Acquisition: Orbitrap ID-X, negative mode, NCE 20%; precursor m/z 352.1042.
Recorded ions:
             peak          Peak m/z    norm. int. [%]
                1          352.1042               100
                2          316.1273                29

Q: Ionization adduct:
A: [M+Cl]-
Q: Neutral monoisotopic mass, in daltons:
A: 317.1351
Q: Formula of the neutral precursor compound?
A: C14H18F3N3O2
Q: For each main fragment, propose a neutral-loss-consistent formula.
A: 316.1273 C14H17F3N3O2-
